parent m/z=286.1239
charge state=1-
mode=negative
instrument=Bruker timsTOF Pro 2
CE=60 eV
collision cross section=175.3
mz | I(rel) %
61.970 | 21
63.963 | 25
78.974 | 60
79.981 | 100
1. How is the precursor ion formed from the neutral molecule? [M-H]-
2. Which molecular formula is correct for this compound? C12H21N3O3S
3. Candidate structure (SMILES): CCn1c(C)cc(C(=O)NCC(C)S(N)(=O)=O)c1C
